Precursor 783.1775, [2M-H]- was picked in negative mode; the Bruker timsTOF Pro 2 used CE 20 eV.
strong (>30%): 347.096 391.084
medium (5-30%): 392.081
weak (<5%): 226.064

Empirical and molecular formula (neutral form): C20H13FN4O4
Canonical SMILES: O=C1CCC2(C(=O)O)N1c1ccccc1-c1nc(=O)c(-c3ccc(F)cc3)nn12
